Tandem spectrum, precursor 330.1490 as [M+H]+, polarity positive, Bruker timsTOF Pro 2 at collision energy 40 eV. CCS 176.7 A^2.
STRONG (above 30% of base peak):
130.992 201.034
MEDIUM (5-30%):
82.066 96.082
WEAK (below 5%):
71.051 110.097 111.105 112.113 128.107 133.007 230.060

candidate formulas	C12H17F2N7O2 (+1.7 ppm), C14H23N3O4S (+2.4 ppm), C17H20ClN5 (+3.0 ppm); 48 CHNOPSFCl formulas within 10 ppm
formula	C14H23N3O4S
fragments	201.034 C7H9N2O3S+, 130.992 C3H3N2O2S+, 96.082 C6H10N+, 82.066 C5H8N+
name	4-ethyl-1-{[1-(oxolan-3-yl)-1H-pyrazol-4-yl]sulfonyl}piperidin-4-ol
smiles	CCC1(O)CCN(S(=O)(=O)c2cnn(C3CCOC3)c2)CC1
